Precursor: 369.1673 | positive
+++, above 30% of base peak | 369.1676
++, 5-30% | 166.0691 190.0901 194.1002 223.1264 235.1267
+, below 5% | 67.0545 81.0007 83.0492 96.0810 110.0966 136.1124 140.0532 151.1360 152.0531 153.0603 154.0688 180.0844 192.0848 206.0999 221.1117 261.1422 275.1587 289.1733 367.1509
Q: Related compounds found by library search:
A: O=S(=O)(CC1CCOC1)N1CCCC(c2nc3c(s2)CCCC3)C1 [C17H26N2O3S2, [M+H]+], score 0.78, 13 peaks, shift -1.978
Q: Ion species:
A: [M+H]+
Q: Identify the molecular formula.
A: C18H28N2O2S2
Q: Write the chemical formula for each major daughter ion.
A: 235.1267 C13H19N2S+, 223.1264 C12H19N2S+, 206.0999 C12H16NS+, 194.1002 C11H16NS+, 190.0901 C8H16NO2S+, 166.0691 C9H12NS+, 154.0688 C8H12NS+, 67.0545 C5H7+
Q: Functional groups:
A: sulfone; tertiary amine; piperidine; thiazole
Q: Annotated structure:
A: C1CCC(c2nc3c(s2)CCCC3)CN1CC1(CS(C)(=O)=O)CC1
Q: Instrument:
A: Bruker timsTOF Pro 2
Q: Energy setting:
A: stepped 20/40/60 eV
Q: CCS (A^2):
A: 182.7
